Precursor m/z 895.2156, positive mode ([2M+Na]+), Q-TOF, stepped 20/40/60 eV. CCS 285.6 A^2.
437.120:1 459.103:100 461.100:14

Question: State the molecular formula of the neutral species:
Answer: C20H24N2O5S2
Question: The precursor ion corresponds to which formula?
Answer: C40H48N4NaO10S4+
